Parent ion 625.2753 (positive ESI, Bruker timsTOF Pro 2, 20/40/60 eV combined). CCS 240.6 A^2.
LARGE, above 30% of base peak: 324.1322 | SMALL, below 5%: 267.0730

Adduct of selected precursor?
[2M+Na]+
Mass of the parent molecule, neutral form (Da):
301.1426
Neutral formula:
C16H19N3O3
Major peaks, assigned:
324.1322 C16H19N3NaO3+
